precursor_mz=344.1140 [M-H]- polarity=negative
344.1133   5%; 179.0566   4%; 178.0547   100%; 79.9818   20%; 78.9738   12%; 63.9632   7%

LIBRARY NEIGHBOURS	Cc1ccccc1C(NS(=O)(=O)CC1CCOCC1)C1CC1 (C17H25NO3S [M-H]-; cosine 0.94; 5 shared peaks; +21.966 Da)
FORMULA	C16H21F2NO3S
FRAGMENTS	178.0547 C6H12NO3S-; 79.9818 H2NO2S-; 78.9738 HNO2S-; 63.9632 O2S-
NAME	N-[(1S)-5,7-difluoro-1,2,3,4-tetrahydronaphthalen-1-yl]-1-(oxan-2-yl)methanesulfonamide
SMILES	O=S(=O)(CC1CCCCO1)NC1CCCc2c(F)cc(F)cc21
INSTRUMENT	Bruker timsTOF Pro 2
COLLISION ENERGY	40 eV
CCS	178.6
